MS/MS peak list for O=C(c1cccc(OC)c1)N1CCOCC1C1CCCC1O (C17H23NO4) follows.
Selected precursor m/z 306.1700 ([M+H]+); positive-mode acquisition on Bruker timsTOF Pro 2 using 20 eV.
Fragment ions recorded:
STRONG at m/z 288.160 [C17H22NO3+] 135.045 [C8H7O2+].
MEDIUM at m/z 306.170 [C17H24NO4+] 220.097 [C12H14NO3+] 178.087 [C10H12NO2+] 154.123 [C9H16NO+] 86.060 [C4H8NO+].
Collision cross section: 170.7
